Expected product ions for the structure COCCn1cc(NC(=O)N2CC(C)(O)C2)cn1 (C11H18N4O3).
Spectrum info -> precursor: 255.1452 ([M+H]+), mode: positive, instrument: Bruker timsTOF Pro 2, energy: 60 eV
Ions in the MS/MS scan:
m/z 81.045  100 C4H5N2+; 109.040  34 C5H5N2O+; 110.035  20 C4H4N3O+; 136.050  15 C6H6N3O+; 93.045  11 C5H5N2+; 108.055  9 C5H6N3+; 82.028  9 C4H4NO+; 94.040  5 C4H4N3+; 108.031  5 C5H4N2O+; 66.033  4 C4H4N+; 67.042  3 C4H5N+; 70.067  2; 93.042  2; 80.036  2
Ion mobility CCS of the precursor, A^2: 164.0
